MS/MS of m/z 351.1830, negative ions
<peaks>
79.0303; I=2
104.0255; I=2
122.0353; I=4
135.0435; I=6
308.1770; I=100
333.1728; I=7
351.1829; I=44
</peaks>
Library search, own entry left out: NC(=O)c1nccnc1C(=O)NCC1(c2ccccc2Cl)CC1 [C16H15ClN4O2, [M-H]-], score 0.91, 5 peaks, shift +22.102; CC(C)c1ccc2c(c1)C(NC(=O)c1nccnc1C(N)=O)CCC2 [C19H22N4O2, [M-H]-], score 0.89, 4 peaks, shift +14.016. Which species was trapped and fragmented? [M-H]-. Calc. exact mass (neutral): 352.1899. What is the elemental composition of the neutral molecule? C20H24N4O2. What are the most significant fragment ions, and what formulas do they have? 333.1728 C20H21N4O-; 308.1770 C19H22N3O-; 122.0353 C5H4N3O-. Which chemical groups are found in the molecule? amide; benzene ring. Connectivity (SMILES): NC(=O)c1nccnc1C(=O)NCC1(c2ccccc2)CCCCCC1. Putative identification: N2-[(1-phenylcycloheptyl)methyl]pyrazine-2,3-dicarboxamide. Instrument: Bruker timsTOF Pro 2. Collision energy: 20/40/60 eV combined. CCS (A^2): 189.6.
